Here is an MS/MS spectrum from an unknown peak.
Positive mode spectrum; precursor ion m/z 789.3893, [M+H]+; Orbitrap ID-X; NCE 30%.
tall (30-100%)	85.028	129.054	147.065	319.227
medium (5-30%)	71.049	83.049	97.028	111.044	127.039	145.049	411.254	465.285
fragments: 319.227 C20H31O3+; 147.065 C6H11O4+; 129.054 C6H9O3+; 85.028 C4H5O2+; 83.049 C5H7O+
formula: C38H60O17
class: Lipids and lipid-like molecules > Prenol lipids
smiles: C=C1CC23CCC4C(C)(C(=O)OC5OC(CO)C(O)C(O)C5O)CCCC4(C)C2CCC1(OC1OC(CO)C(O)C(O)C1OC1OC(C)C(O)C(O)C1O)C3
name: Dulcoside A
reported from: Stevia rebaudiana
